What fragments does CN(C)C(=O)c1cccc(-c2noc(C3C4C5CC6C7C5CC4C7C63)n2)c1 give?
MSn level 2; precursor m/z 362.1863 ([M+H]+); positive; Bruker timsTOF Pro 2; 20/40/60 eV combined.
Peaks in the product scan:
362.1871/100 C22H24N3O2+; 79.0544/28 C6H7+; 145.1015/23 C11H13+; 317.1287/16 C20H17N2O2+; 190.0978/13 C10H12N3O+; 117.0702/12 C9H9+; 77.0388/8 C6H5+; 67.0545/8; 72.0447/5 C3H6NO+; 145.0400/3 C8H5N2O+; 91.0544/3; 191.0940/3; 146.0263/3; 130.0780/2 C10H10+
